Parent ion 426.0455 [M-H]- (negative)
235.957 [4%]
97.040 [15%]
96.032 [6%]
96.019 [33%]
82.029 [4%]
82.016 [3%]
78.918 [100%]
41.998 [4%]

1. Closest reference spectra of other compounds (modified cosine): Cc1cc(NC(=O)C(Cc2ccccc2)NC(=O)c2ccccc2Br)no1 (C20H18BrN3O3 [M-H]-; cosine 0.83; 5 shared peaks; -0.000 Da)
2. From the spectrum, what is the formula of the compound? C20H18BrN3O3
3. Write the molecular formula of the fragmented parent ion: C20H17BrN3O3-
4. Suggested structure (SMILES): c1(Br)cccc(C(=O)NC(Cc2ccccc2)C(=O)Nc2cc(C)on2)c1
5. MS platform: Orbitrap ID-X
6. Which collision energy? 60% (normalized)
